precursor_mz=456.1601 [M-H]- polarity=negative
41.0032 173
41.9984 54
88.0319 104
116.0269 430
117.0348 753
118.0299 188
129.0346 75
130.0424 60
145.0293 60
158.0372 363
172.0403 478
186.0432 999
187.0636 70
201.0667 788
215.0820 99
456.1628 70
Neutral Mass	457.1671
Formula	C23H27N3O5S
Precursor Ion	C23H26N3O5S-
Fragments	215.0820 C12H11N2O2-; 201.0667 C11H9N2O2-; 172.0403 C10H6NO2-; 88.0319 C7H4-; 41.9984 CNO-
Groups	methoxy; sulfonamide; benzene ring
Smiles	COc1ccc(-c2ccc(=O)n(CCNS(=O)(=O)c3cc(C)c(OC)c(C)c3C)n2)cc1
Instrument	Orbitrap ID-X, MSn scans merged into one pseudo-MS2
Collision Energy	stepped or merged NCE 20/30/40/60
